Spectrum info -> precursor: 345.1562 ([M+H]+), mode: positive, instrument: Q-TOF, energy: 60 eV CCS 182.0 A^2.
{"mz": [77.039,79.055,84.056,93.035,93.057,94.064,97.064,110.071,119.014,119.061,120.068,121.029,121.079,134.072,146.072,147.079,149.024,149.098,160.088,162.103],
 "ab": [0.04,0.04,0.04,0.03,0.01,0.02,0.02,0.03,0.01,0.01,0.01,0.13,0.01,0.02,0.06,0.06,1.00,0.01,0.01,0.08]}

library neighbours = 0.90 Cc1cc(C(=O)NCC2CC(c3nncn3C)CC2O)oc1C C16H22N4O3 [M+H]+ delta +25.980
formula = C17H20N4O4
name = N-{[(1R,2R,4S)-2-hydroxy-4-(4-methyl-4H-1,2,4-triazol-3-yl)cyclopentyl]methyl}-1,3-dioxaindane-4-carboxamide
smiles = Cn1cnnc1C1CC(O)C(CNC(=O)c2cccc3c2OCO3)C1
